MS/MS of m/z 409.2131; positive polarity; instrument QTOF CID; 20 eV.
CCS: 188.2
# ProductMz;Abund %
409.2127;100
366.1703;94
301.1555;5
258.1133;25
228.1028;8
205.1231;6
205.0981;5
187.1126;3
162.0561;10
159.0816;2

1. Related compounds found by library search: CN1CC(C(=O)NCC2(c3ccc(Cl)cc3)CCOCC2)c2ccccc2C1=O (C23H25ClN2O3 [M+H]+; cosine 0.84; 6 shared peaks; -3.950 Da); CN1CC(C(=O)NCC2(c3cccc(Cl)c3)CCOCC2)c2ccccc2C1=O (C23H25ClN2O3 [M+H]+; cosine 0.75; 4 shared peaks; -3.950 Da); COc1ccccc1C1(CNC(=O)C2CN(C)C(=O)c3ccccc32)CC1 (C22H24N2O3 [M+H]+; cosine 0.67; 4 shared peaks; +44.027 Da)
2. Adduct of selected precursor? [M+H]+
3. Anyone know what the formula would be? C24H28N2O4
4. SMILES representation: COc1ccc(C2(CNC(=O)C3CN(C)C(=O)c4ccccc43)CCOCC2)cc1
